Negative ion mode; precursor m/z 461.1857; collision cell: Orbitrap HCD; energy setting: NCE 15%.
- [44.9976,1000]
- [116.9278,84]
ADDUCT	[M+HCOO]-
FORMULA	C21H28N4O3S
NAME	2-(2-METHYLPROPYL)-7-[(4-PHENYLPIPERAZIN-1-YL)SULFONYL]-1H,2H,3H,4H-PYRROLO[1,2-A]PYRAZIN-1-ONE
SMILES	CC(C)CN1CCn2cc(S(=O)(=O)N3CCN(c4ccccc4)CC3)cc2C1=O
